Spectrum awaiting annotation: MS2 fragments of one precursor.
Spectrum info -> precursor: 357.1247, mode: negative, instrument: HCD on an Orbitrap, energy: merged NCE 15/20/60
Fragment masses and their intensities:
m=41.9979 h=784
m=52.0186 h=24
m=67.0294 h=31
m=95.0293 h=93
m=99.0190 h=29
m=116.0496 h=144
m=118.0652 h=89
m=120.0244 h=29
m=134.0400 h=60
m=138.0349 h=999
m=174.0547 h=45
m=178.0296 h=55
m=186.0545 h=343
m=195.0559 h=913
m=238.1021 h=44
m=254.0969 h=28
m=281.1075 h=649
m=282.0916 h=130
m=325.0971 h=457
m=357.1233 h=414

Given [M-H]-, one obtains M = 357.1247 + 1.0073 = 358.1320 Da.
Only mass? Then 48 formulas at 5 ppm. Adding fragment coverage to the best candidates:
C14H20ClFN6O2 -0.1 ppm, 90%
C13H20FN6O3P +0.3 ppm, 91%
C12H16F2N8O3 +1.8 ppm, 91%
C19H19FN2O4 -2.5 ppm, 100%
The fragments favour C19H19FN2O4 (-2.5 ppm; RDBE 11).
Going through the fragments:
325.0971 C18H14FN2O3-, loss of methanol (CH4O)
281.1075 C17H14FN2O-, loss of C2H4O3
186.0545 C11H8NO2-, loss of C8H10FNO2
116.0496 C8H6N-, loss of C11H12FNO4
41.9979 CNO-, loss of C18H18FNO3; cyanate
Fragment-to-structure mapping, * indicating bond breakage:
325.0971 *C(=O)C(Cc1ccccc1)NC(=O)CNC(=O)c1ccc(F)cc1
186.0545 *CC(=O)NC(Cc1ccccc1)C(*)=O
116.0496 *NC(*)Cc1ccccc1
Our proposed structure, COC(=O)C(Cc1ccccc1)NC(=O)CNC(=O)c1ccc(F)cc1, matches the formula C19H19FN2O4.
